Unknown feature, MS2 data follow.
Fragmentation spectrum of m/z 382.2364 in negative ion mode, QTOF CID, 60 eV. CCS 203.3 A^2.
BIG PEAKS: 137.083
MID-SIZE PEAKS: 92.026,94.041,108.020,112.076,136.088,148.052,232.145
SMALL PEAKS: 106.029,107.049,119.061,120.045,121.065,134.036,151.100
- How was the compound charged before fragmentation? [M-H]-
- Top-ranked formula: C20H29N7O
- Suggested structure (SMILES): CN(C)c1nccc(N2CCCC(c3n[nH]cc3NC(=O)C3CCCC3)C2)n1
